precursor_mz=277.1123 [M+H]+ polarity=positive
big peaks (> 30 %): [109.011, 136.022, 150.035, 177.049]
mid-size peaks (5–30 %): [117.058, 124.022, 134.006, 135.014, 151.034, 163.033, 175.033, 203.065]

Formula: C13H16N4OS
Precursor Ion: C13H17N4OS+
Fragments: 177.049 C9H9N2S+; 163.033 C8H7N2S+; 151.034 C7H7N2S+; 136.022 C7H6NS+; 134.006 C7H4NS+
Smiles: NC(=O)CN1CCN(c2nc3ccccc3s2)CC1
Instrument: Bruker timsTOF Pro 2
Collision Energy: 60 eV
Ccs: 161.3
